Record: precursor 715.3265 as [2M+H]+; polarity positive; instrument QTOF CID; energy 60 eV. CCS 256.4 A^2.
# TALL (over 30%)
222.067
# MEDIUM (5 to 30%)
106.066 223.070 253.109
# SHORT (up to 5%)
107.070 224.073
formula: C21H19N5O
rdbe: 15
smiles: CN(CCc1ccncc1)C(=O)c1cnn2c(-c3ccccc3)ccnc12
name: N-methyl-7-phenyl-N-[2-(pyridin-4-yl)ethyl]pyrazolo[1,5-a]pyrimidine-3-carboxamide
